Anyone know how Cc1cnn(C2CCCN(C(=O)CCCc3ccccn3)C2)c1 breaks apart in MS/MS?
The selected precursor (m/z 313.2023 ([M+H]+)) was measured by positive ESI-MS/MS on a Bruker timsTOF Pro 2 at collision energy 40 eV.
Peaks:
dominant | 120.0814; 148.0765
intermediate | 119.0246
minor | 84.0811; 92.0498
